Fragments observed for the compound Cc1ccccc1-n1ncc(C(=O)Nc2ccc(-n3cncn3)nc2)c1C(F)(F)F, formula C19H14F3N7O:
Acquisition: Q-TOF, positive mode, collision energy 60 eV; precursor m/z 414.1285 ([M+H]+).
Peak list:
91.0295 305 C5H3N2+
118.0405 999
161.0468 167
172.0564 151
205.0606 126
230.0720 279 C12H9FN3O+
233.0538 349 C12H7F2N2O+
250.0784 162 C12H10F2N3O+
253.0593 468 C12H8F3N2O+
257.0830 378
277.0891 330
305.0844 128 C17H10FN4O+
CCS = 202.0
